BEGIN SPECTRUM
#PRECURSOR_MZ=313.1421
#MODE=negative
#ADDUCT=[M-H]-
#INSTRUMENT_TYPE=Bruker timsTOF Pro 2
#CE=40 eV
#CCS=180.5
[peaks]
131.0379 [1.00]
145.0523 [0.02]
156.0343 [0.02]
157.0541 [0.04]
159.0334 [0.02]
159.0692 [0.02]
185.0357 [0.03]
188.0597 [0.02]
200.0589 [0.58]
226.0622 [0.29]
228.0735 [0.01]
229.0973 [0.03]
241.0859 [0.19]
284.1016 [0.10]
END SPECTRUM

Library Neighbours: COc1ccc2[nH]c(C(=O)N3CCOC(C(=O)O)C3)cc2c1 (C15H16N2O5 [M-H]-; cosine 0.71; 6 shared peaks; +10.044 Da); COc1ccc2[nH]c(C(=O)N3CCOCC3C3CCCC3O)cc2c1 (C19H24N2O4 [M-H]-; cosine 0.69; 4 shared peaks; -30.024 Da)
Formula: C15H18N6O2
Precursor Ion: C15H17N6O2-
Smiles: CCOc1ccc2cc(C(=O)NC(C)c3nnnn3C)[nH]c2c1
Name: 6-ethoxy-N-[1-(1-methyl-1H-1,2,3,4-tetrazol-5-yl)ethyl]-1H-indole-2-carboxamide
